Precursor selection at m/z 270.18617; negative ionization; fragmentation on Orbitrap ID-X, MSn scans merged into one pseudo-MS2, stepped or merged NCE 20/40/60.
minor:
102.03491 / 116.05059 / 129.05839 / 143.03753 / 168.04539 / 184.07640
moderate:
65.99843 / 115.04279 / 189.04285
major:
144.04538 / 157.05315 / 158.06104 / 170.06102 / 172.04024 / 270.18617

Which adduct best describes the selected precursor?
[M-H]-
Neutral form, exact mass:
271.1936
Candidate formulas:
C18H25NO (-0.6 ppm), C8H23F2N7O (+0.9 ppm), C13H25F4N (+4.2 ppm), C15H26FNO2 (-4.8 ppm)
Best-fit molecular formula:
C18H25NO
Which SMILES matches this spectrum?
CCCCCCCCCc1cc(=O)c2ccccc2[nH]1
So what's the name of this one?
2-Nonylquinolin-4(1h)-One
